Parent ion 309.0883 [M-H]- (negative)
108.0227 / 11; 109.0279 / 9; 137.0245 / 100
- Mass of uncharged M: 310.0954
- Formulas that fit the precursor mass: C17H14N2O4 (+0.7 ppm), C13H18F3O3P (+3.3 ppm), C15H11FN6O (-7.3 ppm), C9H16ClF5N4 (-9.0 ppm); 59 CHNOPSFCl formulas within 10 ppm
- MolecularFormula: C17H14N2O4
- Write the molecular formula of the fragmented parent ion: C17H13N2O4-
- SMILES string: N#Cc1cccc(C(=O)NCCOc2ccc3c(c2)OCO3)c1
- Instrument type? Bruker timsTOF Pro 2
- Which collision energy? 20 eV
- Collision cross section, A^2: 186.6
